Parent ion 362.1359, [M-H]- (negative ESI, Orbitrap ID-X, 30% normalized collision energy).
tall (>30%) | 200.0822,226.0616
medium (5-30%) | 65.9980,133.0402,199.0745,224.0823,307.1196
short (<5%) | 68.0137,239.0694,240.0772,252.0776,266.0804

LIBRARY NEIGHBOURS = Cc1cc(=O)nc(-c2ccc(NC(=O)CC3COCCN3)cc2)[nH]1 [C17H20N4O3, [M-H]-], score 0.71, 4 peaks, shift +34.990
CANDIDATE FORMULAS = C11H27Cl2N5O4 (-2.3 ppm), C18H17N7O2 (-3.3 ppm), C12H21F4N3O5 (+4.0 ppm); 41 CHNOPSFCl formulas within 5 ppm
FORMULA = C18H17N7O2
FRAGMENTS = 226.0616 C12H8N3O2-; 200.0822 C11H10N3O-
SMILES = Cc1cc(=O)[nH]c(-c2cccc(NC(=O)c3cn(CCCC#N)nn3)c2)n1
